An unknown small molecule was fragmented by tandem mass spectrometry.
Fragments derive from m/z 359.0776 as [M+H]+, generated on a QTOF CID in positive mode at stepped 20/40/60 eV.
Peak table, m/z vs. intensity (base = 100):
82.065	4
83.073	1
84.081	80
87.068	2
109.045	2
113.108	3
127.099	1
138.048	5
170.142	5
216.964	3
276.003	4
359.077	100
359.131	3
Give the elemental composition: C15H20BrFN2O2. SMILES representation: CC(Oc1ccc(F)cc1Br)C(=O)N(C)C1CCNCC1.
